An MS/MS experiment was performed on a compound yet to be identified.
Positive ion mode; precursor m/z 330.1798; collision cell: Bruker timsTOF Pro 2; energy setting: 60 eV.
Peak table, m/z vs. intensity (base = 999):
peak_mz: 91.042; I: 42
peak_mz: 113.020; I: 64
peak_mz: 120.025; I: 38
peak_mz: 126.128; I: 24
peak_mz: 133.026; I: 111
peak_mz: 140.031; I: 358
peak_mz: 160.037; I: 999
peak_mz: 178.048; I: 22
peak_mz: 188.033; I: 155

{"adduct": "[M+H]+", "fragments": "188.033 C8H5F3NO+, 160.037 C7H5F3N+", "formula": "C16H22F3N3O", "groups": "amide; tertiary amine; pyridine; trifluoromethyl", "smiles": "Cc1ncc(C(F)(F)F)cc1C(=O)NCC1CCCCN(C)C1"}
